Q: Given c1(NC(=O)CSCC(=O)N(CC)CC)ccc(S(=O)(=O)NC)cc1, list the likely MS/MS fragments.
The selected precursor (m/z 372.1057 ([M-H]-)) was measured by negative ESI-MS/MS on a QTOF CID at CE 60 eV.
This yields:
107.0378 999
155.0048 941 C6H5NO2S-
91.0430 747 C6H5N-
92.0507 652 C6H6N-
92.9893 492 CH3NO2S-
185.0397 399
63.9620 25 O2S-
119.0607 21
